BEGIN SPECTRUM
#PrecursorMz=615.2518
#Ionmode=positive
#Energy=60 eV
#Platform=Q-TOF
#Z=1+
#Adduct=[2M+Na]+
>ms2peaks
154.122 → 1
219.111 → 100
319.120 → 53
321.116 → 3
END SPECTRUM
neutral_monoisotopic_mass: 296.1307
Which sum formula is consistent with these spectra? C13H20N4O2S
RDB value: 6
Best-matching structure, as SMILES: Cc1nnc(C(=O)NCCCN2CCCCCC2=O)s1
